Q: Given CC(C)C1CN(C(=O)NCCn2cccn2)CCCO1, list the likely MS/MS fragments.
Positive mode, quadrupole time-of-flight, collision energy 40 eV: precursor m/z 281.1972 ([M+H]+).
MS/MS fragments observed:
**Intense [over 30%]** 95.0609 138.0668 213.1605
**Moderate [5 to 30%]** 70.0297 84.0455 86.0609 99.0559 113.0714 127.0872 144.1391 145.0980 157.0977
**Faint [up to 5%]** 69.0460 88.0767
